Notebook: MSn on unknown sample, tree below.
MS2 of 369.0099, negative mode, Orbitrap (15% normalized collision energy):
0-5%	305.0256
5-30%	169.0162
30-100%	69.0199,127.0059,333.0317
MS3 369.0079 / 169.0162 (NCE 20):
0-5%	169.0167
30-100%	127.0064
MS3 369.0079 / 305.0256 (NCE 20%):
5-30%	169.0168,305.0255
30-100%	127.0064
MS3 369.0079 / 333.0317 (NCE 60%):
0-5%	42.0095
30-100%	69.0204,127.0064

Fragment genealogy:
C13H11Cl2N6OS-, minus ClH gives C13H10ClN6OS-
State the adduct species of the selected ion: [M+Cl]-. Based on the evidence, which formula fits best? C13H11ClN6OS. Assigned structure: C(=O)(CC(c1ccsc1)n1cnnn1)Nc1ccc(Cl)cn1.
